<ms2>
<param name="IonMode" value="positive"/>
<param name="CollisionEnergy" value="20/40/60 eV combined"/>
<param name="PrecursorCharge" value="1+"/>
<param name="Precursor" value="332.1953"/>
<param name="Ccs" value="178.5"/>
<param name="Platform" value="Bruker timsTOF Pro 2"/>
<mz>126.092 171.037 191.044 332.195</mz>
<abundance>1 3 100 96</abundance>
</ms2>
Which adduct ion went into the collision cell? [M+H]+. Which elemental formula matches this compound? C16H24F3N3O. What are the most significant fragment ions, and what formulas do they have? 191.044 C7H6F3N2O+, 171.037 C7H5F2N2O+. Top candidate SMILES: Cc1nn(CC(F)(F)F)cc1C(=O)N1CCC(C)(C(C)C)CC1.
